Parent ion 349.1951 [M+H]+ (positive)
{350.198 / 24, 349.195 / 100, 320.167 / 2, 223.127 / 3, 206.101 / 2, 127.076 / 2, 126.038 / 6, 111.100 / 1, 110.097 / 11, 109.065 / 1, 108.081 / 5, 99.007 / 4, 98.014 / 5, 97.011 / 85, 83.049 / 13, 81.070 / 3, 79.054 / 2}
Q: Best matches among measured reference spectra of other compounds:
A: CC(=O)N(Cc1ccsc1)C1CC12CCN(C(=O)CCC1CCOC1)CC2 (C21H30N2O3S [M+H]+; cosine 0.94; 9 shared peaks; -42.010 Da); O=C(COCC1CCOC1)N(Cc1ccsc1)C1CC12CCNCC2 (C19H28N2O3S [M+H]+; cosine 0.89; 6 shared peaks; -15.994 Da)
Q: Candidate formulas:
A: C19H28N2O2S (+1.9 ppm), C9H26F2N8O2S (+3.1 ppm), C10H27F2N6O3P (+8.0 ppm), C16H29F5S (-9.2 ppm); 43 CHNOPSFCl formulas within 10 ppm
Q: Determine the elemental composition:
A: C19H28N2O2S
Q: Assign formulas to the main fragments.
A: 126.038 C6H8NS+, 110.097 C7H12N+, 108.081 C7H10N+, 97.011 C5H5S+, 83.049 C5H7O+
Q: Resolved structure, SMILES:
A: O=C(CCC1CCOC1)N(Cc1ccsc1)C1CC12CCNCC2
Q: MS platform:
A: Bruker timsTOF Pro 2
Q: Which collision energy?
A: 20/40/60 eV combined
Q: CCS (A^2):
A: 181.0
